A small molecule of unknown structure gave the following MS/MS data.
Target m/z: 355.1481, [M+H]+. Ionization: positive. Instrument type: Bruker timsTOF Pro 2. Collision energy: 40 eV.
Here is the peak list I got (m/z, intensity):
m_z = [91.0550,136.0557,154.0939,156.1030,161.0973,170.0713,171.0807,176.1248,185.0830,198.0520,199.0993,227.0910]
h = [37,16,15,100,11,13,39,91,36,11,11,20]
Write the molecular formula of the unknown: C20H22N2O2S
Which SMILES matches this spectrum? CC(C)c1cccc2c1CCN(S(=O)(=O)Cc1cccc(C#N)c1)C2
